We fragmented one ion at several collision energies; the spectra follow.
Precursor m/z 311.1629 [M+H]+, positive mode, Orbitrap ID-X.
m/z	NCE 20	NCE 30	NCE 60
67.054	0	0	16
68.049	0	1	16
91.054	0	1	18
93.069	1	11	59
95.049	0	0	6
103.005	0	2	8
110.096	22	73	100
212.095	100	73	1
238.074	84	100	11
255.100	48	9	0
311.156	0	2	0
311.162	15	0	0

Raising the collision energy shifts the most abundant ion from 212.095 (C10H15ClN3+) to 110.096 (C7H12N+).
FRAGMENTS	255.100 C11H16ClN4O+; 238.074 C11H13ClN3O+; 212.095 C10H15ClN3+; 110.096 C7H12N+; 93.069 C7H9+; 91.054 C7H7+; 68.049 C4H6N+; 67.054 C5H7+
FORMULA	C15H23ClN4O
SMILES	CC(C)(C)NC(=O)N1C2CCC1CC(n1cc(Cl)cn1)C2
